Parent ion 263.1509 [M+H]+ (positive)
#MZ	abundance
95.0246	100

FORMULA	C13H18N4O2
SMILES	Cc1cc(CN(C)C(=O)c2ccn(C(C)C)n2)no1
NAME	N-methyl-N-[(5-methyl-1,2-oxazol-3-yl)methyl]-1-(propan-2-yl)-1H-pyrazole-3-carboxamide
INSTRUMENT	Bruker timsTOF Pro 2
COLLISION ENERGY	60 eV
CCS	160.2
